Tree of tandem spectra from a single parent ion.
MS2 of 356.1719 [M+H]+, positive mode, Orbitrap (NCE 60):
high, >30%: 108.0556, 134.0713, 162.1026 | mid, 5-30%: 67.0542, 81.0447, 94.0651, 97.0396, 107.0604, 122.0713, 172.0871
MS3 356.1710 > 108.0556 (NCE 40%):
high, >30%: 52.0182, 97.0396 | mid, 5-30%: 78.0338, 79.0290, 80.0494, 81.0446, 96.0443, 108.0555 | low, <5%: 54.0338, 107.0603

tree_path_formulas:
C18H22N5O3+ -(C13H16N2O3)-> C5H6N3+
Q: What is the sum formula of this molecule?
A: C18H21N5O3
Q: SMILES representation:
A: COC(=O)Nc1ccc(NC(=O)C2CCCN(c3cnccn3)C2)cc1
